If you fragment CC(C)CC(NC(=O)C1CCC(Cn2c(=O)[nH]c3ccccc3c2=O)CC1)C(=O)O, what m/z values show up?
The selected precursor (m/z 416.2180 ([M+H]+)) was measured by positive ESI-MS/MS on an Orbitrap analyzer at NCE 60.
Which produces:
HIGH, > 30 %:
146.024, 163.050
MID, 5–30 %:
86.096, 95.085
LOW, ≤ 5 %:
67.054, 145.040
